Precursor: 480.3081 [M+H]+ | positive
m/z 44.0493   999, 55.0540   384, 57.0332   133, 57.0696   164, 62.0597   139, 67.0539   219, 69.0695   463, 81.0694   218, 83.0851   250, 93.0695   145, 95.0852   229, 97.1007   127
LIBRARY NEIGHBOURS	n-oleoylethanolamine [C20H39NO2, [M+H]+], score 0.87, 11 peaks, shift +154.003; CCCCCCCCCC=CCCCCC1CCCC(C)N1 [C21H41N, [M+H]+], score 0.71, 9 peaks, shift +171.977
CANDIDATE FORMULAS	C23H46NO7P (-0.8 ppm), C25H47ClFNO2S (+1.7 ppm), C25H50ClNOS2 (-2.9 ppm), C34H38FN (+4.2 ppm), C27H46NO2PS (+4.5 ppm); 40 CHNOPSFCl formulas within 5 ppm
FORMULA	C23H46NO7P
CLASS	Glycerophospholipids
SMILES	CCCCCCCCC=CCCCCCCCC(=O)OCC(O)COP(=O)(O)OCCN
NAME	LPE 18:1
INSTRUMENT	Orbitrap ID-X
COLLISION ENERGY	NCE 60
